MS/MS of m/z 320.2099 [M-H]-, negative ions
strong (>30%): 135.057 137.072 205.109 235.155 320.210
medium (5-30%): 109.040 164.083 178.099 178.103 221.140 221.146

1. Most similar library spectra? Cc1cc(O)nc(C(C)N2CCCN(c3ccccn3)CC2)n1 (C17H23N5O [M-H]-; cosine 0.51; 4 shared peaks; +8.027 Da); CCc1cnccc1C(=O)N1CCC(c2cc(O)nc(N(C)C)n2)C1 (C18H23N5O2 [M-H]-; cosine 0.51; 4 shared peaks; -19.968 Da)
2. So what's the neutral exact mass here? 321.2165
3. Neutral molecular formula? C16H27N5O2
4. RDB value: 6
5. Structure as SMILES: Cc1cc(O)nc(C(C)N2CCN(CC(=O)NC(C)C)CC2)n1
6. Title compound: 2-{4-[1-(4-hydroxy-6-methylpyrimidin-2-yl)ethyl]piperazin-1-yl}-N-(propan-2-yl)acetamide
7. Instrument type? Bruker timsTOF Pro 2
8. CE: 40 eV
9. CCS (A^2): 181.9
